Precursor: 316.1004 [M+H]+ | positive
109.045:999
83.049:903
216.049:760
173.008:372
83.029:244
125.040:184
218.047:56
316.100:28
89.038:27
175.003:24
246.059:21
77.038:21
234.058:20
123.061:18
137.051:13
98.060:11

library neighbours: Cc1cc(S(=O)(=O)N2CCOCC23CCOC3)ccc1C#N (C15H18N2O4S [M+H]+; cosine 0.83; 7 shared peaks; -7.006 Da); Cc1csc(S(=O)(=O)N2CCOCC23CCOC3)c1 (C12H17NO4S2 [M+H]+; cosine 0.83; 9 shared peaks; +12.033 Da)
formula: C14H18FNO4S
precursor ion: C14H19FNO4S+
fragments: 216.049 C9H11FNO2S+; 173.008 C7H6FO2S+; 109.045 C7H6F+; 83.049 C5H7O+
diagnostic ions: 109.045 = fluorobenzyl, 77.038 = phenyl
rdbe: 6
smiles: Cc1cccc(S(=O)(=O)N2CCOCC23CCOC3)c1F
instrument: Bruker timsTOF Pro 2
collision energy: stepped 20/40/60 eV
ccs: 157.0
